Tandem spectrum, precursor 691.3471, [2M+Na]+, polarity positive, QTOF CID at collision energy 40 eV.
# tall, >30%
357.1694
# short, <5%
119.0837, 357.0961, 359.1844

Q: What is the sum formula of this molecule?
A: C20H22N4O
Q: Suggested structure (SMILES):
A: CCc1c(C(=O)N(C)c2ccc(C)cc2C)cnn1-c1ccccn1
